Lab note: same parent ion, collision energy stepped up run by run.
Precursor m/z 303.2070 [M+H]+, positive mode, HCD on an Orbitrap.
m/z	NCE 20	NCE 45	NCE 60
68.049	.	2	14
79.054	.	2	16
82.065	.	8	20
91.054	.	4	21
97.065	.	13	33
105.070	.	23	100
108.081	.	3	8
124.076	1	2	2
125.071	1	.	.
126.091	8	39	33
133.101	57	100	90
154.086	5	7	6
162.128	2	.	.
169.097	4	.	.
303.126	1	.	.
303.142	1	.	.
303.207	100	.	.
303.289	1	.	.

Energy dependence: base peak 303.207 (C18H27N2O2+) at low CE -> 105.070 (C8H9+) at high CE.
Question: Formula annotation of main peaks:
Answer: 133.101 C10H13+; 126.091 C7H12NO+; 105.070 C8H9+; 97.065 C6H9O+; 91.054 C7H7+; 82.065 C5H8N+; 79.054 C6H7+; 68.049 C4H6N+
Question: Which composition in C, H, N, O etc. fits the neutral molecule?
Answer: C18H26N2O2
Question: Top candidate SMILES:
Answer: c1cc(C(C)C)ccc1CNC(=O)C12CCOCC1CNC2
